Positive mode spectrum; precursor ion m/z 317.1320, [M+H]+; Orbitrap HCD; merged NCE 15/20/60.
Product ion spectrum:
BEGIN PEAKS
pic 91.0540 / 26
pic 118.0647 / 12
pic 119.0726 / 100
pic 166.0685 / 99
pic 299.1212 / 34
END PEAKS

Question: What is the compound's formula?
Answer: C17H20N2O2S
Question: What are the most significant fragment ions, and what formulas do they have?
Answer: 299.1212 C17H19N2OS+, 166.0685 C9H12NS+, 119.0726 C8H9N+, 118.0647 C8H8N+, 91.0540 C7H7+
Question: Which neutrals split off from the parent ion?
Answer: H2O (water) to 299.1212
Question: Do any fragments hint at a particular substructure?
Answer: 91.0540 = benzyl/tropylium
Question: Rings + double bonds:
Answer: 9
Question: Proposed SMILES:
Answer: N(Cc1ccccc1)C(=O)NCC(O)c1ccc(SC)cc1
